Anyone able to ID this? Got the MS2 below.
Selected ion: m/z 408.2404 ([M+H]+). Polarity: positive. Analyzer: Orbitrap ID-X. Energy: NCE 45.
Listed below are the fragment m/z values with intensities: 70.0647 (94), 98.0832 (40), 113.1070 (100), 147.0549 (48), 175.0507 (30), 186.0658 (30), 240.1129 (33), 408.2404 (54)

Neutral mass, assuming [M+H]+: 408.2404 - 1.0073 = 407.2331 Da.
For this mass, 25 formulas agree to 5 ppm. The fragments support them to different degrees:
C16H34F4N3O2P +1.6 ppm, 81%
C14H31FN9O2P +2.2 ppm, 89%
C23H29N5O2 +2.5 ppm, 89%
Tied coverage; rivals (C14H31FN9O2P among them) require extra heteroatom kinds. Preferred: C23H29N5O2, +2.5 ppm, RDBE 12.
With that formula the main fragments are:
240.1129 C14H14N3O+, loss of C9H16N2O
186.0658 C10H8N3O+, loss of C13H22N2O
113.1070 C6H13N2+, loss of C17H17N3O2
70.0647 C4H8N+, loss of C19H22N4O2
Correct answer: C(=O)(c1cnc2ccccc2n1)N1CCC(OCC#CCN2CCN(C)CC2)CC1 with formula C23H29N5O2
